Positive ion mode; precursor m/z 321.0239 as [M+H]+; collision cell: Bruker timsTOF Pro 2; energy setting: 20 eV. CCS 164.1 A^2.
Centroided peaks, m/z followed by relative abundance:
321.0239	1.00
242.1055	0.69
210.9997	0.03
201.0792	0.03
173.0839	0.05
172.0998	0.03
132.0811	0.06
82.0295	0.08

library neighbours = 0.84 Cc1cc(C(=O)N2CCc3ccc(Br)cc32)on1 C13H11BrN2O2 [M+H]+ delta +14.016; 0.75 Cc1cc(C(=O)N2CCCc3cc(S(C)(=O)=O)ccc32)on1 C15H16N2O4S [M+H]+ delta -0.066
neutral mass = 320.0160
formula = C14H13BrN2O2
smiles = c1cc2c(cc1Br)CCCN2C(=O)c1cc(C)no1
